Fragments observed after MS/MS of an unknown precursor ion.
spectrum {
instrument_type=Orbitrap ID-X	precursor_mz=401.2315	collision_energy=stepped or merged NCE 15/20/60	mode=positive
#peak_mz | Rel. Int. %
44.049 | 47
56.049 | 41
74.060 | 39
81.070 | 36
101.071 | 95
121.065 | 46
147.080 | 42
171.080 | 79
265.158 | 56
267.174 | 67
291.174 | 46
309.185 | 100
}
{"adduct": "[M+H]+", "neutral_mass": "400.2250", "precursor_ion": "C24H33O5+", "formula": "C24H32O5", "rdbe": "9", "groups": "ester; ketone; alcohol; steroid-type tetracycle", "smiles": "CCC(=O)OC1(C(C)=O)CCC2C3CCC4=CC(=O)C=CC4(C)C3C(O)CC21C", "name": "deprodone propionate"}
